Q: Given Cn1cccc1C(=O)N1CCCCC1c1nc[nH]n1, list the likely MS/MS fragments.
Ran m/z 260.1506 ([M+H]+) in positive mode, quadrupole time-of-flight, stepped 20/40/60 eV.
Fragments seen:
strong (>30%): 108.0451 [C6H6NO+]
medium (5-30%): 80.0497 [C5H6N+] 179.0931 [C8H11N4O+]
weak (<5%): 136.0876 [C7H10N3+] 260.1499 [C13H18N5O+]
